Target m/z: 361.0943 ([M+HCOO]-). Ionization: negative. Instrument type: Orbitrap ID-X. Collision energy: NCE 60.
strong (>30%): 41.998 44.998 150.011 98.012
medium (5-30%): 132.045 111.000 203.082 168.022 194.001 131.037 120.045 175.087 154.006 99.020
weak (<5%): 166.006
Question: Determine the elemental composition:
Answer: C17H17ClN2O2
Question: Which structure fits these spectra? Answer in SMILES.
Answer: CC(NC(=O)CNC(=O)c1cccc(Cl)c1)c1ccccc1
